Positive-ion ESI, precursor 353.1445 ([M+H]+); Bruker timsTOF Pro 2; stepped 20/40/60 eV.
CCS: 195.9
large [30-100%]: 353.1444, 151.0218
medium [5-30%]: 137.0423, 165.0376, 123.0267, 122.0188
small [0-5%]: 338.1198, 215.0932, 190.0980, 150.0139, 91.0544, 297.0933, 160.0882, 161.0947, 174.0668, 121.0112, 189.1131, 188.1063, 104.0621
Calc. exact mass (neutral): 352.1358
What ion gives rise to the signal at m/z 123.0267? C7H7S+
Which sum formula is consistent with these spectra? C19H20N4OS
Substance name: N-[6-(3,5-dimethyl-1H-pyrazol-1-yl)pyridin-3-yl]-2-methyl-5-(methylsulfanyl)benzamide
Any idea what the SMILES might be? CSc1ccc(C)c(C(=O)Nc2ccc(-n3nc(C)cc3C)nc2)c1
